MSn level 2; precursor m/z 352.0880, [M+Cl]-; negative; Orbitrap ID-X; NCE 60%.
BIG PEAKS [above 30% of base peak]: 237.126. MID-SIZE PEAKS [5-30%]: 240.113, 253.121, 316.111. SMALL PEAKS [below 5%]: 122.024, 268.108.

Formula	C16H19N3O2S
Groups	sulfone; aniline nitrogen; benzene ring; pyrimidine
Name	2-cyclopropyl-6-ethyl-N-(4-methanesulfonylphenyl)pyrimidin-4-amine
Smiles	CCc1cc(Nc2ccc(S(C)(=O)=O)cc2)nc(C2CC2)n1
